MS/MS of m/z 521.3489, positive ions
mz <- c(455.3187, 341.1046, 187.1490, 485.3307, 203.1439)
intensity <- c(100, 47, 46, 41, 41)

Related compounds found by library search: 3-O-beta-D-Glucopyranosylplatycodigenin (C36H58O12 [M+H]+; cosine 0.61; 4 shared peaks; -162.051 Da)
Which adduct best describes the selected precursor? [M+H]+
Elemental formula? C30H48O7
Report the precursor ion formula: C30H49O7+
Losses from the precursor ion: H4O2 (two waters) to 485.3307
What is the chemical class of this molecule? Lipids and lipid-like molecules > Prenol lipids
Give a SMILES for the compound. CC1(C)CCC2(C(=O)O)C(O)CC3(C)C(=CCC4C5(C)CC(O)C(O)C(CO)(CO)C5CCC43C)C2C1
Q: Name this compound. Platicodigenin
Instrument: Orbitrap ID-X
Collision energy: NCE 30
